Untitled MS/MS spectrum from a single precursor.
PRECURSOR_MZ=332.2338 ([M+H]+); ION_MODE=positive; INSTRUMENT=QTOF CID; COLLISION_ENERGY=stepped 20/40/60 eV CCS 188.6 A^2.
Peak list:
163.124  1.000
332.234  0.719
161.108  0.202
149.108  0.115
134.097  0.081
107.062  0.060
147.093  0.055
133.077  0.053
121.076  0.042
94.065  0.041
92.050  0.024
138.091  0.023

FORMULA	C19H29N3O2
SMILES	COC1CCC2OCCN(Cc3ccc(N4CCCC4)nc3)C2C1
NAME	6-methoxy-4-{[6-(pyrrolidin-1-yl)pyridin-3-yl]methyl}-octahydro-2H-1,4-benzoxazine
